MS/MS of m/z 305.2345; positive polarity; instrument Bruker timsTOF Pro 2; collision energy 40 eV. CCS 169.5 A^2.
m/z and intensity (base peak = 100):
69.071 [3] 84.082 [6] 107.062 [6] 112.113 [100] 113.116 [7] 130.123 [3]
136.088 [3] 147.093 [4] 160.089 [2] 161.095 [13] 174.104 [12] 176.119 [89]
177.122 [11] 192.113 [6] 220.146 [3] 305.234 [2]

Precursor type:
[M+H]+
Which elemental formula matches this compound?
C17H28N4O
MS2 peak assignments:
220.146 C12H18N3O+; 192.113 C10H14N3O+; 176.119 C10H14N3+; 174.104 C10H12N3+; 147.093 C9H11N2+; 112.113 C7H14N+; 107.062 C6H7N2+; 84.082 C5H10N+
Diagnostic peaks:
84.082 = tetrahydropyridinium (piperidine type)
Canonical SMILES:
Cc1cnc(N2CCC(OCCN3CCCCC3)C2)nc1C
Compound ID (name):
4,5-dimethyl-2-{3-[2-(piperidin-1-yl)ethoxy]pyrrolidin-1-yl}pyrimidine
